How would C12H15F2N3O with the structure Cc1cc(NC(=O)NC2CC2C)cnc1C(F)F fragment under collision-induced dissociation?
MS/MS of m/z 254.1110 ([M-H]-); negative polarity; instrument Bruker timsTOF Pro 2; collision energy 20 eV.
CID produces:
m/e	Int. (%)	label
157.058	52	C7H7F2N2-
137.052	100	C7H6FN2-
117.046	47	C7H5N2-
